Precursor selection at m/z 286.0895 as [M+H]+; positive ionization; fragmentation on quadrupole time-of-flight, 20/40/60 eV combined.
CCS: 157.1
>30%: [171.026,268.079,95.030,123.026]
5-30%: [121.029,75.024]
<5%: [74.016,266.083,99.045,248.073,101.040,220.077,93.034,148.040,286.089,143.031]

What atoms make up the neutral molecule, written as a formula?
C13H13F2NO4
For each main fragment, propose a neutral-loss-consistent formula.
268.079 C13H12F2NO3+; 266.083 C13H13FNO4+; 171.026 C8H5F2O2+; 99.045 C5H7O2+
Top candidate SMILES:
O=C(NCC1(C(=O)O)CC1)c1ccccc1OC(F)F
